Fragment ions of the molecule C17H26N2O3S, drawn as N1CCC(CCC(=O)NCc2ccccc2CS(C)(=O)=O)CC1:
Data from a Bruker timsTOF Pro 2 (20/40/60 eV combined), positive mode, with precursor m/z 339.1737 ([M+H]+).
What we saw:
MZ;abundance (%);Ion
84.0817;3;C5H10N+
91.0550;10;C7H7+
93.0705;6;C7H9+
95.0862;4;C7H11+
96.0819;3;C6H10N+
98.0971;4;C6H12N+
104.0627;2;C8H8+
105.0704;3;C8H9+
112.1128;3;C7H14N+
119.0498;37;C8H7O+
120.0815;5;C8H10N+
122.0970;17;C8H12N+
140.1076;39;C8H14NO+
183.0481;25;C9H11O2S+
200.0748;37;C9H14NO2S+
339.1748;100;C17H27N2O3S+
Ion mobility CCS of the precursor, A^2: 171.7
